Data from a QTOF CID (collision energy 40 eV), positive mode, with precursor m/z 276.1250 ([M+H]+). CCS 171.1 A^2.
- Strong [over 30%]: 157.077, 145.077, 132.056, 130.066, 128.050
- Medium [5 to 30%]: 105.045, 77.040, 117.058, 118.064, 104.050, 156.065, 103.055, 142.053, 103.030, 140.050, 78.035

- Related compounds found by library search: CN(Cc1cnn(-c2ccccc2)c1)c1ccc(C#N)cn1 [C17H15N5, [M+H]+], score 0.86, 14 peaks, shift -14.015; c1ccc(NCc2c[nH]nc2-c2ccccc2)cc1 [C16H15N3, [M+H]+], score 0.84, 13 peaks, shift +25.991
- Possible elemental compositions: C16H13N5 (+2.3 ppm), C12H18FNO5 (+3.0 ppm), C8H17N7O2S (+4.7 ppm), C10H15F2N5O2 (-6.0 ppm); 17 CHNOPSFCl formulas within 10 ppm
- Best-fit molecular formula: C16H13N5
- Fragment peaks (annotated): 157.077 C10H9N2+, 145.077 C9H9N2+, 132.056 C7H6N3+, 128.050 C9H6N+, 105.045 C6H5N2+
- Motif-indicating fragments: 77.040 = phenyl
- What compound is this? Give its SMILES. N#Cc1cccnc1NCc1cnn(-c2ccccc2)c1
